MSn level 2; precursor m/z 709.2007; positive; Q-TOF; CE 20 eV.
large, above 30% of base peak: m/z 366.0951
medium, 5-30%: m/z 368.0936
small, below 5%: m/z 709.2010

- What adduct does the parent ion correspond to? [2M+Na]+
- Provide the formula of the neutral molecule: C16H19F2NO3S
